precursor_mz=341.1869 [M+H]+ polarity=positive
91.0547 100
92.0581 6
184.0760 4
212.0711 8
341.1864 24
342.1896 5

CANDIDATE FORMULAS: C15H27F3N2OS (0.0 ppm), C20H24N2O3 (+2.7 ppm), C16H28F3O2P (+5.1 ppm), C13H21FN8O2 (+7.3 ppm); 42 CHNOPSFCl formulas within 10 ppm
FORMULA: C20H24N2O3
FRAGMENTS: 212.0711 C13H10NO2+, 184.0760 C12H10NO+, 91.0547 C7H7+
SMILES: CN(CC1CCCOC1)C(=O)c1ccnc(OCc2ccccc2)c1
INSTRUMENT: Bruker timsTOF Pro 2
COLLISION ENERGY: stepped 20/40/60 eV
CCS: 181.8
